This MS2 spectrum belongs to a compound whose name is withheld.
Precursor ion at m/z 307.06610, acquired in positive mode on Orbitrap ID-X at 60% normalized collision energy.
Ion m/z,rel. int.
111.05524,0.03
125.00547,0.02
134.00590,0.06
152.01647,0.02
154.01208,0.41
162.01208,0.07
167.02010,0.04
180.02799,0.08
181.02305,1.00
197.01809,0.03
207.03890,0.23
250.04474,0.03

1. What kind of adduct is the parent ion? [M+H]+
2. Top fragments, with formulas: 250.04474 C11H9FN3OS+; 207.03890 C10H8FN2S+; 181.02305 C8H6FN2S+; 180.02799 C9H7FNS+; 154.01208 C7H5FNS+; 134.00590 C7H4NS+
3. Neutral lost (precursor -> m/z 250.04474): C2H3NO
4. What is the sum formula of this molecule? C13H11FN4O2S
5. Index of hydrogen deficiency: 10
6. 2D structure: O=C1CNC(=O)N1C1CN(c2nc3c(F)cccc3s2)C1
